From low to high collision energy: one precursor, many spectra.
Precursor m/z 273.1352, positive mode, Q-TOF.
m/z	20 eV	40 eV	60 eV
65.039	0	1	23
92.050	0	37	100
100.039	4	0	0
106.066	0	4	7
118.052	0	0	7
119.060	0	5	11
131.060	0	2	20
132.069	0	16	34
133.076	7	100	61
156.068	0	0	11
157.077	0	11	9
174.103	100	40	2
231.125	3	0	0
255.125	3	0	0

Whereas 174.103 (C10H12N3+) is the most intense fragment under gentle conditions, 92.050 (C6H6N+) prevails under harsh ones.
{"adduct": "[M+H]+", "formula": "C14H16N4O2", "smiles": "CC(=O)NCC(=O)Nc1ccccc1-n1nccc1C", "name": "2-acetamido-N-[2-(5-methyl-1H-pyrazol-1-yl)phenyl]acetamide"}
